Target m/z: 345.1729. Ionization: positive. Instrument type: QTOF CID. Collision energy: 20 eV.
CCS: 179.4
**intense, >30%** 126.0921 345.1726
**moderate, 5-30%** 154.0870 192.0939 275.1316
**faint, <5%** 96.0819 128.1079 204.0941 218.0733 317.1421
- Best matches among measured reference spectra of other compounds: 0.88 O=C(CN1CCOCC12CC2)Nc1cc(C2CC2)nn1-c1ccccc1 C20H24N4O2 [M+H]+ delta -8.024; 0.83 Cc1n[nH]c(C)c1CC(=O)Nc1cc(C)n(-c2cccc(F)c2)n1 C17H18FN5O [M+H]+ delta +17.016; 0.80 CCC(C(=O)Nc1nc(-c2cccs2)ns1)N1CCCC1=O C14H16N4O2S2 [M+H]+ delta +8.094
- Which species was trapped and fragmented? [M+H]+
- Possible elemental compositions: C20H25ClN2O (+0.2 ppm), C18H21FN4O2 (+2.2 ppm), C12H26ClFN4O4 (+8.6 ppm); 54 CHNOPSFCl formulas within 10 ppm
- Formula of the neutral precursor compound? C18H21FN4O2
- What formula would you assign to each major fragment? 275.1316 C14H16FN4O+; 192.0939 C10H11FN3+; 126.0921 C7H12NO+
- Does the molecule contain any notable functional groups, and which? amide; tertiary amine; benzene ring; morpholine; pyrazole; aryl fluoride
- Compound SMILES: Cc1cc(NC(=O)CN2CCOCC23CC3)n(-c2ccc(F)cc2)n1
